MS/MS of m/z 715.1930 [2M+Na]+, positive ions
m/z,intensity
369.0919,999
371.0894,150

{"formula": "C14H22N2O4S2", "instrument": "Bruker timsTOF Pro 2", "collision_energy": "20/40/60 eV combined", "ccs": "252.3"}
